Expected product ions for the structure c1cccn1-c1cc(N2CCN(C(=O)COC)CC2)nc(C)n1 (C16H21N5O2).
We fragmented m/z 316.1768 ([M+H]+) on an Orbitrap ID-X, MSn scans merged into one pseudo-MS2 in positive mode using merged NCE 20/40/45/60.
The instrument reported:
{316.1767, 1.00} {201.1133, 0.58} {213.1134, 0.21} {117.0445, 0.19} {227.1290, 0.17} {45.0334, 0.11} {116.0704, 0.10} {142.0860, 0.06} {256.1555, 0.06} {244.1555, 0.05} {56.0494, 0.04} {82.0649, 0.04} {175.0977, 0.03} {93.0446, 0.03} {63.0228, 0.03} {70.0649, 0.03} {187.0976, 0.02} {44.0494, 0.02} {90.0337, 0.02} {160.0867, 0.02}
